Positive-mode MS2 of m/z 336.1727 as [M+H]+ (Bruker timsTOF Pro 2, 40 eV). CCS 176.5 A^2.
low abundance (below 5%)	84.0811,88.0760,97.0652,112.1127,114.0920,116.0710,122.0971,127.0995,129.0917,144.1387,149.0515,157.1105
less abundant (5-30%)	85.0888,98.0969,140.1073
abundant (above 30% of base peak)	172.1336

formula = C17H22FN3O3
smiles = COCC1CN(Cc2nc(-c3ccccc3F)no2)CC(C)(C)O1
